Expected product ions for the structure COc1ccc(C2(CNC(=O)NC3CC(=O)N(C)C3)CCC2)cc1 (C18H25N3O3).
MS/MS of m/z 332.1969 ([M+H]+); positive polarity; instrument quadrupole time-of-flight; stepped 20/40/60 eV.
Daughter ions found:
data = [(67.055, 2, "C5H7+"), (70.066, 3, "C4H8N+"), (73.077, 2, "C3H9N2+"), (77.039, 3, "C6H5+"), (84.082, 4, "C5H10N+"), (91.055, 5, "C7H7+"), (98.060, 100, "C5H8NO+"), (115.087, 48, "C5H11N2O+"), (121.065, 78, "C8H9O+"), (127.087, 2, "C6H11N2O+"), (134.073, 2, "C7H8N3+"), (158.093, 2, "C6H12N3O2+"), (175.112, 46, "C12H15O+"), (192.139, 3, "C12H18NO+"), (235.145, 32, "C13H19N2O2+"), (332.197, 24, "C18H26N3O3+")]
Collision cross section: 171.8
